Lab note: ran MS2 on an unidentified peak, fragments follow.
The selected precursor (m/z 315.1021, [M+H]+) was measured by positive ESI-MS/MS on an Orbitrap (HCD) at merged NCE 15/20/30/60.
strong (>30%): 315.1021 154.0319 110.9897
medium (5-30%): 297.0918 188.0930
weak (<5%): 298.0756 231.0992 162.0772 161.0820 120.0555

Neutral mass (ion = [M+H]+): 315.1021 - 1.0073 = 314.0948 Da.
Candidate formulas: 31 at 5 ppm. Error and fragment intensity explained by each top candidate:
C14H14N6OS -0.5 ppm, 100%
C16H17F3OS -1.3 ppm, 72%
C13H18N2O5S +3.8 ppm, 89%
C11H15FN6O2S -4.1 ppm, 100%
C13H18F4O2S -4.9 ppm, 72%
Tie-break: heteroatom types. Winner C14H14N6OS (-0.5 ppm, RDBE 11); runner-up C11H15FN6O2S needs more element kinds.
Taking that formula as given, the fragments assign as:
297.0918 C14H13N6S+, loss of water (H2O)
188.0930 C9H10N5+, loss of C5H5NOS
162.0772 C7H8N5+, loss of C7H7NOS
154.0319 C7H8NOS+, loss of C7H7N5
110.9897 C5H3OS+, loss of C9H12N6
What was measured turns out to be O=C(NCCNc1ccc(-n2cccn2)nn1)c1cccs1, i.e. C14H14N6OS.
